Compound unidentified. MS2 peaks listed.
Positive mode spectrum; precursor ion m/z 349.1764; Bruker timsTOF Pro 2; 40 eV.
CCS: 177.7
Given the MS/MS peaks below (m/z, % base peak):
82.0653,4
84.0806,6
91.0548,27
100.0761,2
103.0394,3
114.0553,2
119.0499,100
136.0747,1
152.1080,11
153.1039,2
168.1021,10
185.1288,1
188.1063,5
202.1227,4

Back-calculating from [M+H]+, 349.1764 - 1.0073 yields a neutral mass of 348.1691 Da.
54 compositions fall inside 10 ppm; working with C18H24N2O5 (+1.7 ppm; RDBE 8).
Explained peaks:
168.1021 C9H14NO2+, loss of C9H11NO3
152.1080 C9H14NO+, loss of C9H11NO4
119.0499 C8H7O+, loss of C10H18N2O4
91.0548 C7H7+, loss of C11H18N2O5
84.0806 C5H10N+, loss of C13H15NO5; tetrahydropyridinium (piperidine type)
Likely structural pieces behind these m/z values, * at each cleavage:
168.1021 *C1CCN(C(=O)C(*)(C)OC)CC1
119.0499 *C(=O)c1cccc(C)c1
91.0548 *c1cccc(C)c1
84.0806 *C1CCN(*)CC1
Identity: 2-methoxy-2-methyl-3-[4-(3-methylbenzamido)piperidin-1-yl]-3-oxopropanoic acid, C18H24N2O5, structure COC(C)(C(=O)O)C(=O)N1CCC(NC(=O)c2cccc(C)c2)CC1.
